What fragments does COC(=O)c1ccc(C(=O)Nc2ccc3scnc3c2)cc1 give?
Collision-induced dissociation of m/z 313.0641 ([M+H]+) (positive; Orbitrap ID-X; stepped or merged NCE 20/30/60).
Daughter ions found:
<mz>103.018 104.026 125.005 132.021 135.044 136.016 150.025 152.016 163.039 163.051 192.068 210.037 224.041 225.049 252.035 253.043 281.038 284.026 299.048 313.064</mz>
<intensity>46 276 27 40 38 48 77 231 90 26 38 75 32 49 346 44 642 45 815 1000</intensity>
<ann>"C7H3O+" "C7H4O+" "" "C8H4O2+" "C8H7O2+" "" "C7H6N2S+" "" "C9H7O3+" "" "" "" "C13H8N2S+" "C13H9N2S+" "C14H8N2OS+" "C14H9N2OS+" "C15H9N2O2S+" "" "C15H11N2O3S+" "C16H13N2O3S+"</ann>
